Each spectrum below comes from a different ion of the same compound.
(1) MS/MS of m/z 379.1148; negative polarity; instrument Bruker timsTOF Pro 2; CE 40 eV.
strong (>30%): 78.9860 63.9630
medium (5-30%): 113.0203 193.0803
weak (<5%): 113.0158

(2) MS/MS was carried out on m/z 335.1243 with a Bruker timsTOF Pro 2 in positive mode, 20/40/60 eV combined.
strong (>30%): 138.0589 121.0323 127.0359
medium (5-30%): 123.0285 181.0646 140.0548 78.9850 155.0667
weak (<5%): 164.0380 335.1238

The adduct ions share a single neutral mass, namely 334.1166 from 379.1148 as [M+HCOO]-; 334.1170 from 335.1243 as [M+H]+.
Question: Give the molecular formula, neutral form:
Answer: C14H20F2N2O3S
Question: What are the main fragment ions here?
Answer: from the [M+H]+ precursor, 155.0667 C9H9F2+, 138.0589 C4H12NO2S+, 127.0359 C7H5F2+, 121.0323 C4H9O2S+, 78.9850 CH3O2S+
Question: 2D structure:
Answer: CCC(NC(=O)NCCCS(C)(=O)=O)c1cc(F)ccc1F
